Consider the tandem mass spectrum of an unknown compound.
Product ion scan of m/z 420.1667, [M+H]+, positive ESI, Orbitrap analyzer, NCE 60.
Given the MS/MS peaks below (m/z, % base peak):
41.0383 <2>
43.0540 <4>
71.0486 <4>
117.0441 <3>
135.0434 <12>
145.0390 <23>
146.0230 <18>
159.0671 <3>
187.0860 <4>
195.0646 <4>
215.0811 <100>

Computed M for [M+H]+: 420.1667 - 1.0073 = 419.1594
The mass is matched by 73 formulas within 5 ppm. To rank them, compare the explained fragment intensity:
C22H21N5O4 +0.2 ppm, 100%
C14H25N7O6S +1.7 ppm, 100%
C17H22ClN9O2 +2.2 ppm, 100%
C19H22FN5O5 -2.6 ppm, 100%
C16H22N9O3P +2.6 ppm, 100%
Parsimony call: C22H21N5O4 (+0.2 ppm, RDBE 15) beats C14H25N7O6S, which covers the fragments equally but needs more heteroatom kinds.
Major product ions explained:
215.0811 C12H11N2O2+, loss of C10H11N3O2
187.0860 C11H11N2O+, loss of C11H11N3O3
146.0230 C8H4NO2+, loss of C14H18N4O2
145.0390 C8H5N2O+, loss of C14H17N3O3
117.0441 C7H5N2+, loss of C15H17N3O4
43.0540 C3H7+, loss of C19H15N5O4
Annotated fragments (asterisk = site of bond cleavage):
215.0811 *C(=O)c1ccc(-c2noc(C(C)C)n2)cc1
187.0860 *c1ccc(-c2noc(C(C)C)n2)cc1
The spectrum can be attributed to N-{[5-(4-METHOXYPHENYL)-1,2,4-OXADIAZOL-3-YL]METHYL}-4-[5-(PROPAN-2-YL)-1,2,4-OXADIAZOL-3-YL]BENZAMIDE, C22H21N5O4, COc1ccc(-c2nc(CNC(=O)c3ccc(-c4noc(C(C)C)n4)cc3)no2)cc1.
